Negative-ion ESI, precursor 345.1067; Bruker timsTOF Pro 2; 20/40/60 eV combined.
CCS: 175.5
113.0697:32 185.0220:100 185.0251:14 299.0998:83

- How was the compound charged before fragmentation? [M+HCOO]-
- Possible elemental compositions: C14H15F3N2O2 (-0.2 ppm), C9H21FN4O2S2 (-1.7 ppm), C17H14F2N2O (+3.6 ppm), C10H20O10 (+9.5 ppm); 44 CHNOPSFCl formulas within 10 ppm
- Give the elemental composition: C14H15F3N2O2
- Precursor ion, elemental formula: C15H16F3N2O4-
- Which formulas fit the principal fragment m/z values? 299.0998 C14H14F3N2O2-; 185.0220 C9H4F3O-
- Give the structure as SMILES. NC(=O)C1CCN(C(=O)Cc2cccc(C(F)(F)F)c2)C1
